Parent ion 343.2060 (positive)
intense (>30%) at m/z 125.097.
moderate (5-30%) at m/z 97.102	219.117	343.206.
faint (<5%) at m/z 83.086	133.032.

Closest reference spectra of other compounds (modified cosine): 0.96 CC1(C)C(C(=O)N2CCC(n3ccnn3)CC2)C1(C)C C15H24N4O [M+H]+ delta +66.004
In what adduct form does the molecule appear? [M+H]+
Proposed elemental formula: C17H30N2O3S
Main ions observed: 125.097 C8H13O+, 97.102 C7H13+
Sum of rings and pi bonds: 4
Substructure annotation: amide; sulfone; tertiary amine; piperazine
Predicted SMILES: CC1(C)C(C(=O)N2CCN(C3CCS(=O)(=O)CC3)CC2)C1(C)C
Which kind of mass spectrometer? Bruker timsTOF Pro 2
Which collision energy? stepped 20/40/60 eV
CCS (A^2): 189.1
